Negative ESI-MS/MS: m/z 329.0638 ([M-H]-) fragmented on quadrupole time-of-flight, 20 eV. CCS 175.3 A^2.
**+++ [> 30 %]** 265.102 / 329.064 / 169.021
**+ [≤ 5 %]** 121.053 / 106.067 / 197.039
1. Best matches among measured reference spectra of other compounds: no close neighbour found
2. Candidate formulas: C13H18N2O4S2 (+0.8 ppm), C16H14F4OS (+2.8 ppm), C11H15FN6OS2 (-6.7 ppm); 91 CHNOPSFCl formulas within 10 ppm
3. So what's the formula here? C13H18N2O4S2
4. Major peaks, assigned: 169.021 C7H7NO2S-
5. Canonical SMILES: CNS(=O)(=O)c1ccc(S(=O)(=O)N2CC=C(C)CC2)cc1
6. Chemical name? N-methyl-4-[(4-methyl-1,2,3,6-tetrahydropyridin-1-yl)sulfonyl]benzene-1-sulfonamide
